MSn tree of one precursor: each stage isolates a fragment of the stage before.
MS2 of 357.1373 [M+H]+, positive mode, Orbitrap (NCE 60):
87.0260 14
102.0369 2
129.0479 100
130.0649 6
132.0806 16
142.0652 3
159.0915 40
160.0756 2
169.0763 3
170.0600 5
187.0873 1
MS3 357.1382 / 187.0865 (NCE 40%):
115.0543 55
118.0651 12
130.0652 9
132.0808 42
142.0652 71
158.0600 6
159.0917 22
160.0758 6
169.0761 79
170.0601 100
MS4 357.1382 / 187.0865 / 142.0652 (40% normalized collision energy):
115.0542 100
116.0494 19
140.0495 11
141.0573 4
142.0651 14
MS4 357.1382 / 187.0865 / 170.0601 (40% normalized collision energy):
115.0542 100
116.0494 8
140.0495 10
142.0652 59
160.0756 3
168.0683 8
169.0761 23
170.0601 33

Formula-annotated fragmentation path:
C18H21N4O2S+, minus C7H10N2OS gives C11H11N2O+, minus CH3NO gives C10H8N+
C18H21N4O2S+, minus C7H10N2OS gives C11H11N2O+, minus H3N gives C11H8NO+
What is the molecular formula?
C18H20N4O2S
Tentative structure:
CC(=O)NC(Cc1c[nH]c2ccccc12)C(=O)Nc1nc(C)c(C)s1
